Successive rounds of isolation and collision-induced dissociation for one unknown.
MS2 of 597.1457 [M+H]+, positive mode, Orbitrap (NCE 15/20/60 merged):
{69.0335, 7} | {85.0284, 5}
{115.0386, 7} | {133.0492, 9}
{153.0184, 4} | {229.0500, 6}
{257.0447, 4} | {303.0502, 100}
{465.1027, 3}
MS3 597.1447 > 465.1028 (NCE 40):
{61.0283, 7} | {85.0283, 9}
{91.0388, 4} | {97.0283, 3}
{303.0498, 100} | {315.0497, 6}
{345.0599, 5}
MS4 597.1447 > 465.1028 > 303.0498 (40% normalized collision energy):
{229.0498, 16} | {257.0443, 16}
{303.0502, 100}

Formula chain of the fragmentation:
C26H29O16+ -(C5H8O4)-> C21H21O12+ -(C6H10O5)-> C15H11O7+
Top-ranked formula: C26H28O16
Compound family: Flavonoid glycosides
Give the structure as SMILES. O=c1c(OC2OC(CO)C(O)C(O)C2OC2OCC(O)(CO)C2O)c(-c2ccc(O)c(O)c2)oc2cc(O)cc(O)c12
